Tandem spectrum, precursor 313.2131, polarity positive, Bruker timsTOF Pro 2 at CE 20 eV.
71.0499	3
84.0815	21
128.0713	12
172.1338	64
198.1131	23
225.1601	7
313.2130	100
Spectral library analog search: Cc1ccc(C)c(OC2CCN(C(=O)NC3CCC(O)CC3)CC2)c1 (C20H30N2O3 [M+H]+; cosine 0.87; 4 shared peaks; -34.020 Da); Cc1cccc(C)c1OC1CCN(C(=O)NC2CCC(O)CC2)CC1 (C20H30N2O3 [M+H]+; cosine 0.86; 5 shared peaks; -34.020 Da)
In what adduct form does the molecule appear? [M+H]+
Formulas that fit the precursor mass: C16H28N2O4 (+2.9 ppm), C9H25FN8O3 (+7.9 ppm), C11H26F2N6O2 (-8.7 ppm); 17 CHNOPSFCl formulas within 10 ppm
State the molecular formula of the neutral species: C16H28N2O4
Can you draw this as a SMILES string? O=C(NC1CCCOCC1)N1CCC(OC2CCOC2)CC1
